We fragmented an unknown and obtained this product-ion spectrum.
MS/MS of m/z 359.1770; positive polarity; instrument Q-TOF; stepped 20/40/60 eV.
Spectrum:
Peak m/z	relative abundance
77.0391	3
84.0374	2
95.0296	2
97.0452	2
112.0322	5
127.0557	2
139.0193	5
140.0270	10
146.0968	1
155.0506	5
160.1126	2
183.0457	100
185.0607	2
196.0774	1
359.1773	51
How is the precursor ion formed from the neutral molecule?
[M+H]+
Formula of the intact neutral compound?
C20H23FN2O3
Deduced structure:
COc1cc(F)c(C(=O)NCC2Cc3ccccc3N(C)C2)cc1OC
